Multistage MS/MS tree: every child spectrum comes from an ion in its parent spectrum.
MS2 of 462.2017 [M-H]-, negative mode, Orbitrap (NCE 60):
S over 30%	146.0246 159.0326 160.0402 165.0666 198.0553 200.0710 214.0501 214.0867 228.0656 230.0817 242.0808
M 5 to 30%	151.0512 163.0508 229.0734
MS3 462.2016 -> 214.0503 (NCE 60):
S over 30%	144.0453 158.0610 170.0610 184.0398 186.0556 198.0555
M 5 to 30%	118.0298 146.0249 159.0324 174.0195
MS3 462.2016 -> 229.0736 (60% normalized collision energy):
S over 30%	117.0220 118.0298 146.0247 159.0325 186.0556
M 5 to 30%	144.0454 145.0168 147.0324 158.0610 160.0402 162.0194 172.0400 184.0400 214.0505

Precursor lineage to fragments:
C26H28N3O5- -(C14H20N2O2)-> C12H8NO3-
C26H28N3O5- -(C13H17N2O2)-> C13H11NO3-
formula	C26H29N3O5
name	(-)-Notoamide U
smiles	CC1(C)C=Cc2c(ccc3c2[N+]([O-])=C2C3(O)CC34NC(=O)C5(CCCN5C3=O)CC4C2(C)C)O1
main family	Trichocomaceae
